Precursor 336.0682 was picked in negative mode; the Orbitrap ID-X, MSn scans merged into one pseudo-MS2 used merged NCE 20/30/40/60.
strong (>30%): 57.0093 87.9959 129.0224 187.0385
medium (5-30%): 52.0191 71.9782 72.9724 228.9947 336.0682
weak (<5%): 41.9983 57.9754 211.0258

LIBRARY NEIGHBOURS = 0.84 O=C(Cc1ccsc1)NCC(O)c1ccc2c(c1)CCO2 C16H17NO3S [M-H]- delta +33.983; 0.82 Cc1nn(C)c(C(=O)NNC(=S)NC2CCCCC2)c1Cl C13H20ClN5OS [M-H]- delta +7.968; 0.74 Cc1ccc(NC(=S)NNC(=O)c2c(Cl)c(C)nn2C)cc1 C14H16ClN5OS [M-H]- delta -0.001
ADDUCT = [M-H]-
FORMULA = C14H16ClN5OS
PRECURSOR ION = C14H15ClN5OS-
FRAGMENTS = 187.0385 C6H8ClN4O-; 129.0224 C5H6ClN2-; 57.0093 CHN2O-
GROUPS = amide; benzene ring; pyrazole; aryl chloride
SMILES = C(=O)(NNC(=S)NCc1ccccc1)c1c(Cl)c(C)nn1C
